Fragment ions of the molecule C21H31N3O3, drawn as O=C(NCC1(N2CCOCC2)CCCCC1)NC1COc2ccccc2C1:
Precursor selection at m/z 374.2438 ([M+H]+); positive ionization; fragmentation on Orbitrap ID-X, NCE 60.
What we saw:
minor: 44.0494 [C2H6N+], 93.0696 [C7H9+]
moderate: 67.0541 [C5H7+], 70.0649 [C4H8N+], 84.0810 [C5H10N+], 107.0490 [C7H7O+], 150.0913 [C9H12NO+]
major: 88.0755 [C4H10NO+], 95.0854 [C7H11+], 105.0697 [C8H9+], 112.1119 [C7H14N+], 133.0647 [C9H9O+]
